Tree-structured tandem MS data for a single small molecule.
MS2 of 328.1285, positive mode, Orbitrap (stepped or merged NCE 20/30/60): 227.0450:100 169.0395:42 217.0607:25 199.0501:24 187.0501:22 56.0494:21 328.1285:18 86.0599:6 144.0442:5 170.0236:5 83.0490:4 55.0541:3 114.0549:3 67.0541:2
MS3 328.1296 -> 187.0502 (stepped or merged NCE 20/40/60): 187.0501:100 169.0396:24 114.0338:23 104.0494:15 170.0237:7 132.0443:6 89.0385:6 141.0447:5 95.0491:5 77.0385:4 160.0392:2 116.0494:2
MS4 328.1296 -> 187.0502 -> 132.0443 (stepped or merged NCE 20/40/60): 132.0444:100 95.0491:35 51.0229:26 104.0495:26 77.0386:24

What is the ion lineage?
C17H18N3O4+ -(C7H11NO2)-> C10H7N2O2+ -(C2HNO)-> C8H6NO+
Q: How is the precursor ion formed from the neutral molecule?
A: [M+H]+
Q: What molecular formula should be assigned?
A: C17H17N3O4
Q: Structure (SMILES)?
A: O=C(Cn1cnc2c(oc3ccccc32)c1=O)NC1CCOCC1
